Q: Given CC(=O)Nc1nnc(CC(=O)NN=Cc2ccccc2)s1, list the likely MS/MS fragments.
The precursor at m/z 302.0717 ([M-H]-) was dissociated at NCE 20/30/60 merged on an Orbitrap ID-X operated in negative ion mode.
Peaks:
short: 182.0022 [C6H4N3O2S-]	82.0404	139.9917 [C4H2N3OS-]. medium: 83.0245 [C3H3N2O-]	57.9751. tall: 114.0124 [C3H4N3S-]	156.0229 [C5H6N3OS-]	302.0708 [C13H12N5O2S-].
